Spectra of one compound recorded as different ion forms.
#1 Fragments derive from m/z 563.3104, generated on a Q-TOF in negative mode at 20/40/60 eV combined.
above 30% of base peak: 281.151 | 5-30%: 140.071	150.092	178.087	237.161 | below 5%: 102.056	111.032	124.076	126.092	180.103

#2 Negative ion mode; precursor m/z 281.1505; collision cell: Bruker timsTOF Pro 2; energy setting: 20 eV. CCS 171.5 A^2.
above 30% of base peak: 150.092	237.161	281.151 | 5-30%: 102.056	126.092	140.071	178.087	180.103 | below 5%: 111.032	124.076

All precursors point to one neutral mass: 282.1588 from 563.3104 as [2M-H]-, 282.1578 from 281.1505 as [M-H]-.
1. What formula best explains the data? C14H22N2O4
2. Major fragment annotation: from the [M-H]- precursor, 237.161 C13H21N2O2-; 178.087 C10H12NO2-; 150.092 C9H12NO-; 140.071 C7H10NO2-; 102.056 C4H8NO2-
3. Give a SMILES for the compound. C1CCC(N2CC(C(=O)N(CC)CC(=O)O)CC2=O)C1
